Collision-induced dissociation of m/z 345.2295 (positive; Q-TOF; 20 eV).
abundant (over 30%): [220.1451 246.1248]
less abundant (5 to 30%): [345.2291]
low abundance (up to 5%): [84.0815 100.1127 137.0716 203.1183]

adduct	[M+H]+
formula	C19H28N4O2
smiles	Cc1cccc(C(=O)N2CCC(NC(=O)NC3CCCCC3)CC2)n1
name	1-cyclohexyl-3-[1-(6-methylpyridine-2-carbonyl)piperidin-4-yl]urea
